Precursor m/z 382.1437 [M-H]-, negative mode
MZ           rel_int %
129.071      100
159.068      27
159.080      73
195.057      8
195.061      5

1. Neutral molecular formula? C20H22ClN5O
2. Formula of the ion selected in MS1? C20H21ClN5O-
3. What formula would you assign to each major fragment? 159.080 C11H11O-; 159.068 C8H7N4-; 129.071 C10H9-
4. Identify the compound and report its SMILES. Clc1ccc(C2(CNc3ccc4nnc(C5CC5)n4n3)CCOCC2)cc1
5. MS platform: Bruker timsTOF Pro 2
6. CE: 60 eV
7. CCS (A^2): 198.8
